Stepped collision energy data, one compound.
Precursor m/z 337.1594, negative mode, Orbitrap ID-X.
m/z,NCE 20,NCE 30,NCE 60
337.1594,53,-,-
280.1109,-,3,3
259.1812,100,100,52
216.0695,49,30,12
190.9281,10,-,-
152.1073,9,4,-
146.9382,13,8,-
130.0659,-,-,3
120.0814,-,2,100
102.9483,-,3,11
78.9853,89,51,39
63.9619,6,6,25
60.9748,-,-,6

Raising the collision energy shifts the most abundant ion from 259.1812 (C16H23N2O-) to 120.0814 (C8H10N-).
{"adduct": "[M-H]-", "fragments": "259.1812 C16H23N2O-, 216.0695 C9H14NO3S-, 120.0814 C8H10N-, 78.9853 CH3O2S-, 63.9619 O2S-", "formula": "C17H26N2O3S", "smiles": "Cc1ccc(C)c(NC(=O)CN(C2CCCCC2)S(C)(=O)=O)c1"}
